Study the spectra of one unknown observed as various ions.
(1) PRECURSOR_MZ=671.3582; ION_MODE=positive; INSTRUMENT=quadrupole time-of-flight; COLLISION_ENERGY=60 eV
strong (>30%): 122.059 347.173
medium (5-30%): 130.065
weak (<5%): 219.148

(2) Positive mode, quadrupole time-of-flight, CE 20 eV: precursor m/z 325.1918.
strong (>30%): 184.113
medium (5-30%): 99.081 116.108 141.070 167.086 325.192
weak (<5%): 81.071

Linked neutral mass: 324.1845 from 671.3582 as [2M+Na]+; 324.1845 from 325.1918 as [M+H]+
Elemental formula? C20H24N2O2
What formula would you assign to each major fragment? from the [2M+Na]+ precursor, 347.173 C20H24N2NaO2+, 122.059 C7H8NO+
What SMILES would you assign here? O=C(NC1CCCOCC1)NC1CC1c1ccc2ccccc2c1
